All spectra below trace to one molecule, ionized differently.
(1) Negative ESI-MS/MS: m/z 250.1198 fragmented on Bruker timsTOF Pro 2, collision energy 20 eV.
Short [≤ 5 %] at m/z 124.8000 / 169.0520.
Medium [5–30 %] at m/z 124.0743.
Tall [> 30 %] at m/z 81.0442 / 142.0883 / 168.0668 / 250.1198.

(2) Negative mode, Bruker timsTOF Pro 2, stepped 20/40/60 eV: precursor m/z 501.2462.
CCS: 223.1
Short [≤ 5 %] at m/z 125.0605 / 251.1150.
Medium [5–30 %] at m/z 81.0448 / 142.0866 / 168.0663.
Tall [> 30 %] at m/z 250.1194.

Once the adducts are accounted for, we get 251.1271 from 250.1198 as [M-H]-, 251.1267 from 501.2462 as [2M-H]-.
formula	C12H17N3O3
fragments	from the [M-H]- precursor, 168.0668 C8H10NO3-, 142.0883 C7H12NO2-, 81.0442 C4H5N2-
smiles	Cc1[nH]ncc1C(=O)NC1CCC(C(=O)O)CC1
